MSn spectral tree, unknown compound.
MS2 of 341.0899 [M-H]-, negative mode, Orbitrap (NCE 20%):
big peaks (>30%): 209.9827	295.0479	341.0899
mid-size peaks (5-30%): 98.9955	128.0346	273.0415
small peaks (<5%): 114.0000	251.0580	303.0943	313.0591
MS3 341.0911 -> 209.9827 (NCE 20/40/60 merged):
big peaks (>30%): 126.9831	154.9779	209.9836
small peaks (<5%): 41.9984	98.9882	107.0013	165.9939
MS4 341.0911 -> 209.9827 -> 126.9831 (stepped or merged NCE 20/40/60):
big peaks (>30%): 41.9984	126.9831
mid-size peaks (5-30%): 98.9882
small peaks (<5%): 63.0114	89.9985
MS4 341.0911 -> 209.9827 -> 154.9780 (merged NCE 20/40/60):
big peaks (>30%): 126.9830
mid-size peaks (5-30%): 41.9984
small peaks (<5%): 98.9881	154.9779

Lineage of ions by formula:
C15H18ClN2O5- -(C7H15O2)-> C8H3ClN2O3- -(C3HNO2)-> C5H2ClNO-
C15H18ClN2O5- -(C7H15O2)-> C8H3ClN2O3- -(C2HNO)-> C6H2ClNO2-
{"formula": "C15H19ClN2O5", "smiles": "CCOC(=O)CNC(=O)c1cnc(OC2CCOCC2)c(Cl)c1"}
